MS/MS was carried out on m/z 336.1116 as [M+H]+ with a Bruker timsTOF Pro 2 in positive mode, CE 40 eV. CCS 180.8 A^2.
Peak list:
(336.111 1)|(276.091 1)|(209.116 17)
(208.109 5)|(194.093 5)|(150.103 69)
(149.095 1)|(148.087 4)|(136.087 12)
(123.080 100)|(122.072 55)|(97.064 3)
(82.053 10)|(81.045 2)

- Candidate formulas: C16H18ClN3O3 (+2.0 ppm), C15H23Cl2NO3 (-3.5 ppm), C10H20ClF2N3O5 (-4.9 ppm), C9H12F3N9O2 (-6.8 ppm), C13H17F3N3O2P (+9.8 ppm); 73 CHNOPSFCl formulas within 10 ppm
- Empirical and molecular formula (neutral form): C16H18ClN3O3
- What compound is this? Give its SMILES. COC(=O)C1CCc2nnc(COc3ccc(Cl)cc3)n2CC1
- Compound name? methyl 3-[(4-chlorophenoxy)methyl]-5H,6H,7H,8H,9H-[1,2,4]triazolo[4,3-a]azepine-7-carboxylate
